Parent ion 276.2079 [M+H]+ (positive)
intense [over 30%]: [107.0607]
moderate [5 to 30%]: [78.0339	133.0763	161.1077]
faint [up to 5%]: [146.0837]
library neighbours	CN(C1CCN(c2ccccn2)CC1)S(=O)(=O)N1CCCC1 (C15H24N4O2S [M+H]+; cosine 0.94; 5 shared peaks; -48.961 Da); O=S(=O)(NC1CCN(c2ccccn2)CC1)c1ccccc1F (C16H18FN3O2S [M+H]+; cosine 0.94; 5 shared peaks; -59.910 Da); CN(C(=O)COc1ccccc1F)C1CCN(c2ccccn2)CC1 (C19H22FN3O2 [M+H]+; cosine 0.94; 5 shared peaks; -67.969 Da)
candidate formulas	C13H26FN3O2 (-1.0 ppm), C14H30NO2P (-2.9 ppm), C16H25N3O (+3.1 ppm), C13H29N3OS (-9.1 ppm); 6 CHNOPSFCl formulas within 10 ppm
formula	C16H25N3O
fragments	161.1077 C10H13N2+, 133.0763 C8H9N2+, 107.0607 C6H7N2+, 78.0339 C5H4N+
smiles	OC1CCCCC1NC1CCN(c2ccccn2)CC1
instrument	Bruker timsTOF Pro 2
collision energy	40 eV
ccs	162.9
